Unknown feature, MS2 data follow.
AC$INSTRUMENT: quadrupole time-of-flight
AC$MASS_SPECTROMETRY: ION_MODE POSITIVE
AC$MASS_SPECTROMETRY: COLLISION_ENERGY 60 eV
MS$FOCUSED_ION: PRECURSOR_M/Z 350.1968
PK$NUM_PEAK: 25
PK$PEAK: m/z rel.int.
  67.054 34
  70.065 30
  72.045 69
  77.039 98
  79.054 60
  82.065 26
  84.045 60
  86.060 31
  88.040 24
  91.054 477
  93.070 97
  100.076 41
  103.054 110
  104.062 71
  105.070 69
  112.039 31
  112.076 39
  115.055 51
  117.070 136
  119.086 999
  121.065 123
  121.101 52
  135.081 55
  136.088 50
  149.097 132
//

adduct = [M+H]+
neutral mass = 349.1889
precursor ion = C19H28NO5+
formula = C19H27NO5
smiles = Cc1cc(C)c(OCC(=O)N(CCC(=O)O)C2CCOCC2)c(C)c1
